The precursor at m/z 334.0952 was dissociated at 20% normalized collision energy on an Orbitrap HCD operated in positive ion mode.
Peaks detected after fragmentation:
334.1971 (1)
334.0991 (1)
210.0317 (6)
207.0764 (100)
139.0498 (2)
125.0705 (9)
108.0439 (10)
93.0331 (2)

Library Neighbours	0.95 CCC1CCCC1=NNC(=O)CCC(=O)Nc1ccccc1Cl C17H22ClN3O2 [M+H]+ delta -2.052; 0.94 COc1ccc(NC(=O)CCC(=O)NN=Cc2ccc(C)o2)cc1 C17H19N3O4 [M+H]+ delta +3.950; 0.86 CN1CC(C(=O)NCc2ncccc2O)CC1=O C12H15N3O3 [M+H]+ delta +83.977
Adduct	[M+H]+
Candidate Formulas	C16H16ClN3O3 (-0.3 ppm), C8H18Cl2FN7O2 (-1.1 ppm), C17H11F4N3 (-3.0 ppm); 33 CHNOPSFCl formulas within 5 ppm
Formula	C16H16ClN3O3
Fragments	210.0317 C10H9ClNO2+, 207.0764 C10H11N2O3+, 125.0705 C6H9N2O+, 108.0439 C6H6NO+
Smiles	CC(=NNC(=O)CCC(=O)Nc1ccccc1Cl)c1ccco1
